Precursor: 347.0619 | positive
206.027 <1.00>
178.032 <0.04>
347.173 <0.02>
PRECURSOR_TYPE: [M+H]+
Chemical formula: C17H15ClN2O2S
Key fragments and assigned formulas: 206.027 C10H8NO2S+; 178.032 C9H8NOS+
Annotation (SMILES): Cc1ccc(Cl)cc1NC(=O)Cn1ccc2sc(C)cc2c1=O
MS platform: Orbitrap ID-X
Energy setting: 15% (normalized)
